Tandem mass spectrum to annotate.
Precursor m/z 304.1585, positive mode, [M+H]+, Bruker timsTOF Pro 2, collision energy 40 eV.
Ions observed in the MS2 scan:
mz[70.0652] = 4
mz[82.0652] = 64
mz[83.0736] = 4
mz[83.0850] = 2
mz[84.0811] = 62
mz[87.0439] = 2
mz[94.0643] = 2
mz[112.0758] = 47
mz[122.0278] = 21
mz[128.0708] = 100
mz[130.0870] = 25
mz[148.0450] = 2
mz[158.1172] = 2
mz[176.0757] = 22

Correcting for [M+H]+, the parent compound comes out at 304.1585 - 1.0073 = 303.1512 Da.
20 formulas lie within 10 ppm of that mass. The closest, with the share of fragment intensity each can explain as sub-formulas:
C13H23FN3O2P +0.1 ppm, 100%
C12H19F2N5O2 +1.8 ppm, 100%
C14H25NO4S +2.6 ppm, 100%
C15H18FN5O +5.6 ppm, 100%
C12H22FN5OS -5.6 ppm, 93%
NOTE: C14H25NO4S and C12H19F2N5O2 tie on coverage -> reporting C14H25NO4S (+2.6 ppm, RDBE 3)
Top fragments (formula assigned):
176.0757 C7H14NO2S+, loss of C7H12O2
130.0870 C6H12NO2+, loss of C8H14O2S
128.0708 C6H10NO2+, loss of C8H16O2S
122.0278 C3H8NO2S+, loss of C11H18O2
112.0758 C6H10NO+, loss of C8H16O3S
84.0811 C5H10N+, loss of C9H16O4S; tetrahydropyridinium (piperidine type)
83.0736 C5H9N+, loss of C9H17O4S
82.0652 C5H8N+, loss of C9H18O4S
70.0652 C4H8N+, loss of C10H18O4S
Substructure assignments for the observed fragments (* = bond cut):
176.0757 *C1CCN(S(=O)(=O)CC)CC1
130.0870 *OC(=O)C1CCN(*)CC1
128.0708 *OC(=O)C1CCN(*)CC1
112.0758 *C(=O)C1CCN(*)CC1
Correct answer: O=C(OC1CCCCC1)C1CCN(S(=O)(=O)CC)CC1 with formula C14H25NO4S
